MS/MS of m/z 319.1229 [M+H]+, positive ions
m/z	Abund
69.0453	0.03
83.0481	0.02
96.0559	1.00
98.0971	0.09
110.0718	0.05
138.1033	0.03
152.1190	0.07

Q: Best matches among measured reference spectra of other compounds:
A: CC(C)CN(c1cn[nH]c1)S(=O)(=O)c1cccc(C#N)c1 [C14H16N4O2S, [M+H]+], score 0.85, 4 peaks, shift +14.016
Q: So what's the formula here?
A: C15H18N4O2S
Q: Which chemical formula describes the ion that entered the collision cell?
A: C15H19N4O2S+
Q: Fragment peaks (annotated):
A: 152.1190 C8H14N3+, 110.0718 C5H8N3+, 96.0559 C4H6N3+
Q: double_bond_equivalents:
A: 9
Q: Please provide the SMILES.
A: CC(C)CCN(c1cn[nH]c1)S(=O)(=O)c1cccc(C#N)c1
Q: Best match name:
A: 3-cyano-N-(3-methylbutyl)-N-(1H-pyrazol-4-yl)benzene-1-sulfonamide
Q: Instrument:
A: Bruker timsTOF Pro 2
Q: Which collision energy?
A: 40 eV
Q: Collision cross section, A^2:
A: 184.1
